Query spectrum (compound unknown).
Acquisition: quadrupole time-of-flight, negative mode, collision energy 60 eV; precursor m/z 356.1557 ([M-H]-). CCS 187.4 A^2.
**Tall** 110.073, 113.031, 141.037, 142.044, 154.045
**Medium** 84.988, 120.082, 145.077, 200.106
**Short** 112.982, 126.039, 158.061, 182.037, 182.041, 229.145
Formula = C18H23N5OS
Smiles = [nH]1c(CCC)nnc1SCC(=O)N(CCC#N)c1cc(C)cc(C)c1
